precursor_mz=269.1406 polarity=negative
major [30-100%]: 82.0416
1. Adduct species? [M-H]-
2. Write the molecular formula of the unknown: C15H18N4O
3. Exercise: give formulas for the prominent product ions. 82.0416 C3H4N3-
4. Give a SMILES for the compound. Cc1nncn1CCNC(=O)c1cccc(C2CC2)c1
5. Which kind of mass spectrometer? Bruker timsTOF Pro 2
6. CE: 40 eV
7. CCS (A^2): 172.9
